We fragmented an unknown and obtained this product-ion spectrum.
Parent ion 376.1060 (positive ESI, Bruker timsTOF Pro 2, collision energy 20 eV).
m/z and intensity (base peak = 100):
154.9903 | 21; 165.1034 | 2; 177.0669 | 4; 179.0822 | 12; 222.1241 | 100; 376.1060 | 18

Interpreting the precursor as [M+H]+ gives M = 376.1060 - 1.0073, i.e. 375.0987 Da.
Of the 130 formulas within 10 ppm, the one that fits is C18H18ClN3O4 (+0.4 ppm, RDBE 11).
Consistent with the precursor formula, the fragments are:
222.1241 C11H16N3O2+, loss of C7H3ClO2
179.0822 C9H11N2O2+, loss of C9H8ClNO2
154.9903 C7H4ClO2+, loss of C11H15N3O2
Confirmed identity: 5-[2-(3-chloro-4-hydroxybenzoyl)-2-azabicyclo[2.1.1]hexan-5-yl]-N,N-dimethyl-1,3-oxazole-4-carboxamide, C18H18ClN3O4, CN(C)C(=O)c1ncoc1C1C2CC1N(C(=O)c1ccc(O)c(Cl)c1)C2
